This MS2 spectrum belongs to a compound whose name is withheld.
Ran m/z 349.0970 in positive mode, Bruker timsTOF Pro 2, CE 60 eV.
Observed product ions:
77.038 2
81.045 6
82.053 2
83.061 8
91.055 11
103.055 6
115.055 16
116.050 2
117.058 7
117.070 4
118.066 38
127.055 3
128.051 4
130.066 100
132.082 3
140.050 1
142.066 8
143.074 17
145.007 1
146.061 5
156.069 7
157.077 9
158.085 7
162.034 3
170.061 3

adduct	[M+H]+
neutral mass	348.0892
precursor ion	C15H17N4O4S+
fragments	143.074 C10H9N+, 130.066 C9H8N+, 118.066 C8H8N+
diagnostic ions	130.066 = indolylmethyl (quinolinium)
formula	C15H16N4O4S
rdbe	10
groups	carboxylic acid, sulfonamide, benzene ring, indole, pyrazole
smiles	Cn1nccc1S(=O)(=O)NC(Cc1c[nH]c2ccccc12)C(=O)O
